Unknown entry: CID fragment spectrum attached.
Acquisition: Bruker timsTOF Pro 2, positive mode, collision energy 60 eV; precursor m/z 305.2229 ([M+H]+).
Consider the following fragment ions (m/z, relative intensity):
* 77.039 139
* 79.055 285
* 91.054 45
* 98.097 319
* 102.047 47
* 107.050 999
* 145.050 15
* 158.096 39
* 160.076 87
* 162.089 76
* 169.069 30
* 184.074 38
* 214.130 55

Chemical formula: C18H28N2O2
Substructure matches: amide; secondary amine; benzene ring; piperidine
Propose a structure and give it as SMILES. CNCC1CCCN(C(=O)Cc2ccccc2OC(C)C)C1
Which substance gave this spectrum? 1-{3-[(methylamino)methyl]piperidin-1-yl}-2-[2-(propan-2-yloxy)phenyl]ethan-1-one
